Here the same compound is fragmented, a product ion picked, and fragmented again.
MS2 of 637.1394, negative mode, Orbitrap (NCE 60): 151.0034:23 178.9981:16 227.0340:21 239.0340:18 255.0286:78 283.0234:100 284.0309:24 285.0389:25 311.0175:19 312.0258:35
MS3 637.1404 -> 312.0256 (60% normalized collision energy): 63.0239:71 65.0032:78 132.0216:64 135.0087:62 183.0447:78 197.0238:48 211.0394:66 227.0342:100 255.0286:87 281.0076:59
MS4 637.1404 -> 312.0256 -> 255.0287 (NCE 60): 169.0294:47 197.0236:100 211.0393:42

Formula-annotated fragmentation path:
C28H29O17- -(C12H21O10)-> C16H8O7- -(C2HO2)-> C14H7O5-
Adduct: [M-H]-
Formula: C28H30O17
Smiles: Oc1ccc(-c2oc3cc4c(c(O)c3c(=O)c2OC2OC(CO)C(O)C(O)C2OC2OC(CO)C(O)C(O)C2O)OCO4)cc1
